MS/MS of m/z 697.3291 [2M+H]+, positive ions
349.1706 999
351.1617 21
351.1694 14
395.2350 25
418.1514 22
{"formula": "C17H24N4O2S", "instrument": "Bruker timsTOF Pro 2", "collision_energy": "20 eV", "ccs": "250.4"}
